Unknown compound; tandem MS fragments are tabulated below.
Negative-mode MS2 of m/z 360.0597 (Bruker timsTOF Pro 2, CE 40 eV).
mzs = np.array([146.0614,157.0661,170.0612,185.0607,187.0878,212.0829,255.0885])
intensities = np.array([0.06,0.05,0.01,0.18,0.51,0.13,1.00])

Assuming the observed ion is [M-H]-, M is 360.0597 + 1.0073 = 361.0670 Da.
Mass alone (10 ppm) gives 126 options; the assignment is C15H15N5O2S2, error +0.7 ppm, RDBE 11.
MS2 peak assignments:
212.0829 C12H10N3O-, loss of C3H4N2OS2
187.0878 C11H11N2O-, loss of C4H3N3OS2
Matched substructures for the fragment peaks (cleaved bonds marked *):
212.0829 *NC(=O)c1cc(-c2cc(C)cc(C)c2*)n[nH]1
187.0878 *c1cc(-c2cc(C)cc(C)c2O)n[nH]1
These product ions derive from O=C(Nc1nnc(SC)s1)c1cc(-c2cc(C)cc(C)c2O)n[nH]1, molecular formula C15H15N5O2S2.
